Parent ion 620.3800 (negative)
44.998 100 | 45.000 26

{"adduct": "[M+HCOO]-", "candidate_formulas": "C29H57F4NOS2 (0.0 ppm), C33H53NO7 (-0.7 ppm), C28H56F3NO5S (-2.3 ppm); 61 CHNOPSFCl formulas within 5 ppm", "formula": "C33H53NO7", "smiles": "CC1CCC2C(C)C3CCC4C(CC5C4CC(=O)C4CCC(OC6OC(CO)C(O)C(O)C6O)CC45C)C3CN2C1", "name": "6-oxocevan-2-yl hexopyranoside", "main_genus": "Fritillaria", "instrument": "Orbitrap ID-X", "collision_energy": "NCE 60"}
